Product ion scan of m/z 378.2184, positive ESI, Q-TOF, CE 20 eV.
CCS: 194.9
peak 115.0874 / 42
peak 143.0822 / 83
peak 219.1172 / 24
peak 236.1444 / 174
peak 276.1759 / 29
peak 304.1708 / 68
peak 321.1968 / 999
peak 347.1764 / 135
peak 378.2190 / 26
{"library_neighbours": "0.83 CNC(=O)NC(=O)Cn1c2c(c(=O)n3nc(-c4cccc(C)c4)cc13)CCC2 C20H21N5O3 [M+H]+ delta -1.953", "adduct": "[M+H]+", "formula": "C23H27N3O2", "precursor_ion": "C23H28N3O2+", "smiles": "CNC(=O)NC(C)(C)C(=O)NCC1CC2c3ccccc3C1c1ccccc12"}
